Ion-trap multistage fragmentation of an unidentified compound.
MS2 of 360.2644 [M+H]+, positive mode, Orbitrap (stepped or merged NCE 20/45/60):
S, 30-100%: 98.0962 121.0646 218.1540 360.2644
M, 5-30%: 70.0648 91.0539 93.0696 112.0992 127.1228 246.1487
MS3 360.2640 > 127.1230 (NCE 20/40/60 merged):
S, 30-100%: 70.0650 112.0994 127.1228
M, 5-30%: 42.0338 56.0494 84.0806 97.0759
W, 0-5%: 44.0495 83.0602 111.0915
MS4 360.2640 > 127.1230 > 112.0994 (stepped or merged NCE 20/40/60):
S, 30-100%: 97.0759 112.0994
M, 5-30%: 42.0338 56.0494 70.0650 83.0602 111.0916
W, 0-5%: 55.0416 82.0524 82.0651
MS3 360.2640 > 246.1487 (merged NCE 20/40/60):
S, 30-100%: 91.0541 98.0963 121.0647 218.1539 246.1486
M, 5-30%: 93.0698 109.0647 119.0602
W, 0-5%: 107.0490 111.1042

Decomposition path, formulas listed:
C21H34N3O2+ -(C14H19NO2)-> C7H15N2+ -(CH3)-> C6H12N2+
C21H34N3O2+ -(C6H14N2)-> C15H20NO2+
1. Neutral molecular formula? C21H33N3O2
2. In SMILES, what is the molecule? O(CC(=O)N1CCC(CN2CCN(C)CC2C)CC1)c1ccccc1C
